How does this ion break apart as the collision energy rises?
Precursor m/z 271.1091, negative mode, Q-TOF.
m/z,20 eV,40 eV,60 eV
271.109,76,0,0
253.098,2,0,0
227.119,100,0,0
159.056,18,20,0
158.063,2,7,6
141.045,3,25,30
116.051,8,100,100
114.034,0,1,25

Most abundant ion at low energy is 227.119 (C14H15N2O-); at high energy it is 116.051 (C8H6N-).
Question: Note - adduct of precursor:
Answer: [M-H]-
Question: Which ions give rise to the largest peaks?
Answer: 227.119 C14H15N2O-, 159.056 C9H7N2O-, 141.045 C9H5N2-, 116.051 C8H6N-, 114.034 C8H4N-
Question: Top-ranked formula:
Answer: C15H16N2O3
Question: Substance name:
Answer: 2-cyclopropyl-2-[(1H-indol-7-yl)formamido]propanoic acid
Question: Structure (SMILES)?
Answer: CC(NC(=O)c1cccc2cc[nH]c12)(C(=O)O)C1CC1
